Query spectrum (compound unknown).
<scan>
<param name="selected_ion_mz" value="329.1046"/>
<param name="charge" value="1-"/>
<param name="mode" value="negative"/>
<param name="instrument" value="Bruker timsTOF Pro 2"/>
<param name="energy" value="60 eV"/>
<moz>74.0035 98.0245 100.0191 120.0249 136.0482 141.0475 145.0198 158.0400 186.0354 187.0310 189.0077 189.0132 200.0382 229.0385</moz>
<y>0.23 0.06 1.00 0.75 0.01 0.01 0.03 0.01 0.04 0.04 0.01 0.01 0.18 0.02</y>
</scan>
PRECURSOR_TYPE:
[M-H]-
Calculated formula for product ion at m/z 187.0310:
C10H4FN2O-
Which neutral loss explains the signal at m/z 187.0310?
C6H10N2O2
Top-ranked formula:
C16H15FN4O3
What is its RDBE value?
11
Groups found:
amide; nitrile; benzene ring; morpholine; aryl fluoride
Compound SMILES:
Cc1noc(C2C(C)OCCN2C(=O)c2ccc(F)c(C#N)c2)n1
State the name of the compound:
2-fluoro-5-[(2R,3S)-2-methyl-3-(3-methyl-1,2,4-oxadiazol-5-yl)morpholine-4-carbonyl]benzonitrile
